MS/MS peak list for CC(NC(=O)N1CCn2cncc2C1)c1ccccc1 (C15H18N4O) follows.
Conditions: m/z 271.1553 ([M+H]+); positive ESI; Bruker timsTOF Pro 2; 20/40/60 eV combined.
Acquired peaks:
mz,intensity,formula
271.156,999,C15H19N4O+
124.087,437,C6H10N3+
81.045,394,C4H5N2+
105.070,138,C8H9+
77.039,41,C6H5+
79.055,35,C6H7+
103.055,31,C8H7+
122.072,23,C6H8N3+
95.061,20,C5H7N2+
